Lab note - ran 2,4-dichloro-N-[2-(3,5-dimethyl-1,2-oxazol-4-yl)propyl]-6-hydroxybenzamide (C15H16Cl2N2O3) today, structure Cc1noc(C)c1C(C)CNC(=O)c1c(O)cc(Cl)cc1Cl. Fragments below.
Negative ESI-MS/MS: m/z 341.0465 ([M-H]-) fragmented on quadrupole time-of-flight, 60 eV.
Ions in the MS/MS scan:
mz=80.0497; ab=2 | mz=89.0031; ab=100 | mz=124.9802; ab=82 | mz=125.9883; ab=15 | mz=145.0145; ab=11 | mz=160.9553; ab=24 | mz=160.9631; ab=3 | mz=160.9706; ab=4
CCS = 177.8
